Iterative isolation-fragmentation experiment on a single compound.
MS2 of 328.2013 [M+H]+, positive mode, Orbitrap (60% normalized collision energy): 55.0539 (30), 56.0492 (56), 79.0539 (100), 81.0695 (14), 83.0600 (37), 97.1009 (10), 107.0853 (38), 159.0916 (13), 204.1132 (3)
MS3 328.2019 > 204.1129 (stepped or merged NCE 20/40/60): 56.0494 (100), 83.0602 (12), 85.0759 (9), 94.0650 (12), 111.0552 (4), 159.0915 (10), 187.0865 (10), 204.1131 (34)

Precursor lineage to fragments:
C19H26N3O2+ -(C8H12O)-> C11H14N3O+
{"formula": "C19H25N3O2", "name": "3-cyclopentyl-N-(1,5-dimethyl-3-oxo-2-phenyl-2,3-dihydro-1H-pyrazol-4-yl)propanamide", "smiles": "Cc1c(NC(=O)CCC2CCCC2)c(=O)n(-c2ccccc2)n1C"}
